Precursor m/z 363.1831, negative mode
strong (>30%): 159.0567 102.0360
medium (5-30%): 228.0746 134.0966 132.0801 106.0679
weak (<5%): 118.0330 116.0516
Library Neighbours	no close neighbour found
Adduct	[M-H]-
Neutral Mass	364.1899
Candidate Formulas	C14H29F4N2O2P (+0.3 ppm), C21H24N4O2 (+1.2 ppm), C14H29FN6S2 (+6.8 ppm); 51 CHNOPSFCl formulas within 10 ppm
Formula	C21H24N4O2
Fragments	159.0567 C9H7N2O-; 106.0679 C7H8N-; 102.0360 C7H4N-
Rdbe	12
Name	N-{2-[ethyl(2-methylphenyl)amino]ethyl}-4-(5-methyl-1,3,4-oxadiazol-2-yl)benzamide
Smiles	CCN(CCNC(=O)c1ccc(-c2nnc(C)o2)cc1)c1ccccc1C
Instrument	Bruker timsTOF Pro 2
Collision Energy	40 eV
Ccs	201.5
